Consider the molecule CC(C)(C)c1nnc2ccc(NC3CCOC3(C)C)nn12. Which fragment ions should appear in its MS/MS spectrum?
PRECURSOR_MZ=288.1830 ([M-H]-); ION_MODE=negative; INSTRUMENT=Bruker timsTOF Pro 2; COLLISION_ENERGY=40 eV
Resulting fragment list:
91.030:4 / 148.087:7 / 150.102:5 / 159.068:25 / 160.075:24 / 162.103:5 / 163.099:4 / 164.120:8 / 175.099:100 / 189.115:5 / 190.111:62 / 216.150:6 / 242.142:13 / 245.129:7 / 258.173:10 / 288.183:7.
